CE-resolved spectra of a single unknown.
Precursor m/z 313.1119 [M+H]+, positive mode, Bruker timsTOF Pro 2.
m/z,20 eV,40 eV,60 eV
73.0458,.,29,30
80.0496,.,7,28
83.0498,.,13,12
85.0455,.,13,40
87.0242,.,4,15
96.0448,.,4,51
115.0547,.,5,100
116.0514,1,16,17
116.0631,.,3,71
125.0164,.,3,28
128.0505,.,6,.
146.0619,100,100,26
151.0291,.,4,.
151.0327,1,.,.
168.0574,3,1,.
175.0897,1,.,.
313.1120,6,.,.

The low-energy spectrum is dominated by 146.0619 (C6H9FNO2+), the high-energy spectrum by 115.0547 (C9H7+).
fragments: 146.0619 C6H9FNO2+, 116.0514 C5H7FNO+, 115.0547 C9H7+, 96.0448 C5H6NO+, 87.0242 C4H4FO+, 85.0455 C5H6F+, 83.0498 C5H7O+, 80.0496 C5H6N+
formula: C15H18ClFN2O2
smiles: O=C(NC1CC1c1ccc(Cl)cc1)N1CCC(F)(CO)C1
